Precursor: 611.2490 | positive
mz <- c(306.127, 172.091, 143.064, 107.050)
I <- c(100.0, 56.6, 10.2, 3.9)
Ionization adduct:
[2M+H]+
So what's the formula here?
C15H19N3O2S
For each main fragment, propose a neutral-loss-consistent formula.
172.091 C7H14N3S+, 143.064 C6H11N2S+, 107.050 C7H7O+
Canonical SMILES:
CC(C)(C)c1nnc(CNC(=O)Cc2cccc(O)c2)s1
Instrument:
Bruker timsTOF Pro 2
Which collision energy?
stepped 20/40/60 eV
Collision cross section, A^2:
232.7
